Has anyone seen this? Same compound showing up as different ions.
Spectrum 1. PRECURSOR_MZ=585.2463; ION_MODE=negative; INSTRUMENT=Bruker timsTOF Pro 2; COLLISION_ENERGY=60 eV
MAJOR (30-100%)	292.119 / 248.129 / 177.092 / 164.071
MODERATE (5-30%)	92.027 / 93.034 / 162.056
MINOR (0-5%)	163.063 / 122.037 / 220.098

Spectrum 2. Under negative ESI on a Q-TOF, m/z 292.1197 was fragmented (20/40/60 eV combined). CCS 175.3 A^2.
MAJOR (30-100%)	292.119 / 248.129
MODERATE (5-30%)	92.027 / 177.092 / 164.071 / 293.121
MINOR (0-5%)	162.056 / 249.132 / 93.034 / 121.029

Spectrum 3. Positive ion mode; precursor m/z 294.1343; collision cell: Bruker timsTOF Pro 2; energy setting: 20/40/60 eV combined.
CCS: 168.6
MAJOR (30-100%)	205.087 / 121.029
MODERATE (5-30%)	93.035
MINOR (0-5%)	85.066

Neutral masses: 293.1268 from 585.2463 as [2M-H]-; 293.1270 from 292.1197 as [M-H]-; 293.1270 from 294.1343 as [M+H]+.
1. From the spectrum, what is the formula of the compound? C15H19NO5
2. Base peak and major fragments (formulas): from the [2M-H]- precursor, 292.119 C15H18NO5-, 248.129 C14H18NO3-, 177.092 C11H13O2-, 164.071 C9H10NO2-, 92.027 C6H4O-
3. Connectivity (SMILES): CC(NC(=O)c1cccc(OCC2CCCO2)c1)C(=O)O
